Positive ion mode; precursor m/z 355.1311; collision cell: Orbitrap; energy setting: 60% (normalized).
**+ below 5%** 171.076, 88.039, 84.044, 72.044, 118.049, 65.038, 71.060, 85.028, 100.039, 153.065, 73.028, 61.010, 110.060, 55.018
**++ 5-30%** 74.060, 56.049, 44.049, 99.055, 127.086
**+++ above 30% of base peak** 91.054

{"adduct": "[M+H]+", "formula": "C16H22N2O5S", "smiles": "c1(COC(=O)NC(CCSC)C(=O)NC(C)C(=O)O)ccccc1"}
